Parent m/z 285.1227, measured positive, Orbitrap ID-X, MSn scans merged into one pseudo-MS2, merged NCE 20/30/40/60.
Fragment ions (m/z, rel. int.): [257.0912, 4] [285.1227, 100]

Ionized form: [M+Na]+. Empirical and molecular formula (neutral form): C12H23O4P. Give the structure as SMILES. CCOP(=O)(CC(=O)C1CCCCC1)OCC.
